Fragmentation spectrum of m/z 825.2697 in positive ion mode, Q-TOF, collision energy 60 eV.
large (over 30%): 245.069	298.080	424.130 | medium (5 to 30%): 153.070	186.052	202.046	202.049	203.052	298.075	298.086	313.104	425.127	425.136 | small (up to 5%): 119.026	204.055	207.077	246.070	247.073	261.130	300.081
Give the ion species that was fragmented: [2M+Na]+. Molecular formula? C20H20FN3O5. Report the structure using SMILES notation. CCC(Oc1ccc(F)cc1)C(=O)Nc1nonc1-c1ccc(OC)c(OC)c1.
